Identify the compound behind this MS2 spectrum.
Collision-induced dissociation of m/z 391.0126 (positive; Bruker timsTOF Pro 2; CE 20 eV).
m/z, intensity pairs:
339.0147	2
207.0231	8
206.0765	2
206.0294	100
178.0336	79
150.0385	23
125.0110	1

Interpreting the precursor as [M+H]+ gives M = 391.0126 - 1.0073, i.e. 390.0053 Da.
The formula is C17H15BrN2O2S (+4.0 ppm, RDBE 11).
Formulas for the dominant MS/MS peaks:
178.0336 C9H8NOS+, loss of C8H8BrNO
150.0385 C8H8NS+, loss of C9H8BrNO2
Which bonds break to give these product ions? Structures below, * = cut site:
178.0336 *CN1C(=O)CSc2ccccc21
The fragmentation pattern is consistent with Cc1ccc(NC(=O)CN2C(=O)CSc3ccccc32)c(Br)c1, formula C17H15BrN2O2S.
